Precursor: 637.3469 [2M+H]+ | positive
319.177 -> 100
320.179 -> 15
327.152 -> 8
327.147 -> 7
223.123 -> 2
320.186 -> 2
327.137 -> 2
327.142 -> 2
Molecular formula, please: C16H22N4O3. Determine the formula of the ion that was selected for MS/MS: C32H45N8O6+. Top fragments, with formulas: 319.177 C16H23N4O3+. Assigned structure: CCn1cc(C#N)c(=O)n(CCCNC(=O)C2CCCC2)c1=O. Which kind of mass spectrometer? Bruker timsTOF Pro 2. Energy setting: 20 eV. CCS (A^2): 247.4.
